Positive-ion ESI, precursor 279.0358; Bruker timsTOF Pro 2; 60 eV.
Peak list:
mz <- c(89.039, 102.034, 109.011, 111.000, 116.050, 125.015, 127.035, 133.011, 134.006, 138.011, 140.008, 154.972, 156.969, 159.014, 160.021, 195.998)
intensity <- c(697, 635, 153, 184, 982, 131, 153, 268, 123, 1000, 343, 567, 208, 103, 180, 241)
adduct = [M+H]+
neutral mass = 278.0281
precursor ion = C13H12ClN2OS+
fragments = 195.998 C9H7ClNS+; 160.021 C9H6NS+; 111.000 C6H4Cl+
diagnostic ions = 125.015 = chlorobenzyl
formula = C13H11ClN2OS
rdbe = 9
groups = amide, benzene ring, thiazole, aryl chloride
smiles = O=C(NC1CC1)c1cnc(-c2ccccc2Cl)s1
